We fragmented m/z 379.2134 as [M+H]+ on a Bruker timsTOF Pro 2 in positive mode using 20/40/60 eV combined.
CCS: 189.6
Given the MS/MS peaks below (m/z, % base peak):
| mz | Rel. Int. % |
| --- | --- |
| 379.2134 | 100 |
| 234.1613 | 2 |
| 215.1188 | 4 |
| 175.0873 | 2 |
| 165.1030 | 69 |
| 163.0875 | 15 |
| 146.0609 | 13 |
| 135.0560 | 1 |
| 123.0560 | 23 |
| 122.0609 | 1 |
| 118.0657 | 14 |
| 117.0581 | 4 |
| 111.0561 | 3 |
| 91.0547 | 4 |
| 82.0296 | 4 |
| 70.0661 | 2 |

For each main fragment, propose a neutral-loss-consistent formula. 165.1030 C9H13N2O+, 163.0875 C9H11N2O+, 146.0609 C9H8NO+, 123.0560 C6H7N2O+, 118.0657 C8H8N+
Fragment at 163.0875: C9H11N2O+
Fingerprint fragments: 70.0661 = pyrrolinium (proline/pyrrolidine immonium)
Formula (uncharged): C22H26N4O2
What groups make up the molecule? amide, pyridine, pyrrolidine
What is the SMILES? O=C(C1CC1c1cccnc1)N1CCC(Oc2cccnc2N2CCCC2)C1
